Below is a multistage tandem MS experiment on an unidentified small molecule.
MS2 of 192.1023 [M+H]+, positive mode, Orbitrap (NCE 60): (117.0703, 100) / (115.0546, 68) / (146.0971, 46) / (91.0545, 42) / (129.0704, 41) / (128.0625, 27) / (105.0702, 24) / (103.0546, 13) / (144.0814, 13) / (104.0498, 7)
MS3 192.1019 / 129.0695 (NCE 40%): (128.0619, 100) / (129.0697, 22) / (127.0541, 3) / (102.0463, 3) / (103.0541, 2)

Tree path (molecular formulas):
C11H14NO2+, minus CH5NO2 gives C10H9+
1. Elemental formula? C11H13NO2
2. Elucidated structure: O=C(O)C1NCCC1c1ccccc1
